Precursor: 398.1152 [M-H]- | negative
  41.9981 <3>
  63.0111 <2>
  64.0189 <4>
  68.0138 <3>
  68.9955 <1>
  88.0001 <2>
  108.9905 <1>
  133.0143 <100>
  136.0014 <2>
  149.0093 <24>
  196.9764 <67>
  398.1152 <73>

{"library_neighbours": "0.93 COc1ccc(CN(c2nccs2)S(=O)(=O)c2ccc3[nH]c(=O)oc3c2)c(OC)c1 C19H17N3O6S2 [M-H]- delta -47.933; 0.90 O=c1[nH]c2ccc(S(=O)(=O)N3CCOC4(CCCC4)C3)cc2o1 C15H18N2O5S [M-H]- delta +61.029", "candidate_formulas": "C18H20F3N3O2S (-0.9 ppm), C11H24ClF2N3O8 (+1.2 ppm), C11H20F2N7O5P (-1.7 ppm); 73 CHNOPSFCl formulas within 5 ppm", "formula": "C18H20F3N3O2S", "precursor_ion": "C18H19F3N3O2S-", "fragments": "196.9764 C5H2F3NO2S-, 64.0189 C4H2N-", "smiles": "Cc1ccc2c(c1)C1CN(C)CCC1N2S(=O)(=O)c1c[nH]c(C(F)(F)F)c1", "instrument": "Orbitrap ID-X", "collision_energy": "merged NCE 20/45/60"}
